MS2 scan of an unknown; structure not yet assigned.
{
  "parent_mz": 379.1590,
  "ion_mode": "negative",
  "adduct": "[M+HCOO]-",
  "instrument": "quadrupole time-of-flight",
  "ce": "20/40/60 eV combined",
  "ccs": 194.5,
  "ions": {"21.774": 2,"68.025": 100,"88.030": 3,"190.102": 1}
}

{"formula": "C17H20F2N4O", "smiles": "O=C(CCn1ccnn1)NCC1(c2c(F)cccc2F)CCCC1", "name": "N-{[1-(2,6-difluorophenyl)cyclopentyl]methyl}-3-(1H-1,2,3-triazol-1-yl)propanamide"}
